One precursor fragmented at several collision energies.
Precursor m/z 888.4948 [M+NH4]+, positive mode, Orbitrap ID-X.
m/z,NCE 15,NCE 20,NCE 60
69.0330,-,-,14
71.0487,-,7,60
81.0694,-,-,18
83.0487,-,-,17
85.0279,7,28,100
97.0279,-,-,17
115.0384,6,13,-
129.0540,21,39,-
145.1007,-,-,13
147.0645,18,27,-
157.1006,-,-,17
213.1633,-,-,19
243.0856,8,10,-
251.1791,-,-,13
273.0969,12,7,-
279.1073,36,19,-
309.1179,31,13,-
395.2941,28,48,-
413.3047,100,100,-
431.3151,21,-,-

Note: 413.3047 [C27H41O3+] is the top peak at low CE, replaced by 85.0279 [C4H5O2+] once the energy is high.
- Can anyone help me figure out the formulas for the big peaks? 431.3151 C27H43O4+, 413.3047 C27H41O3+, 395.2941 C27H39O2+, 147.0645 C6H11O4+, 129.0540 C6H9O3+, 115.0384 C5H7O3+, 97.0279 C5H5O2+, 85.0279 C4H5O2+
- Formula: C44H70O17
- How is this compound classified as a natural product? Terpenoids > Steroids > Spirostane steroids
- Proposed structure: CC1CCC2(OC1)OC1CC3C4CC=C5CC(OC6OC(CO)C(OC7OC(CO)C(O)C7O)C(O)C6OC6OC(C)C(O)C(O)C6O)CCC5(C)C4CCC3(C)C1(O)C2C
- Which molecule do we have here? PolyphyllinH
- Has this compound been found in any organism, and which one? Paris polyphylla, Paris mairei
